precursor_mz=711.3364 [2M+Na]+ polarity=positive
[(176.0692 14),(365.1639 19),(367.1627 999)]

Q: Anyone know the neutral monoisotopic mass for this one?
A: 344.1736
Q: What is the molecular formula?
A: C19H24N2O4
Q: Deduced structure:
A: O=C(O)C1CN(C(=O)CN2CCCCCC2=O)CC1c1ccccc1
Q: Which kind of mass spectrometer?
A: Bruker timsTOF Pro 2
Q: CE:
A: 40 eV
Q: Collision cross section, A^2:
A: 266.2
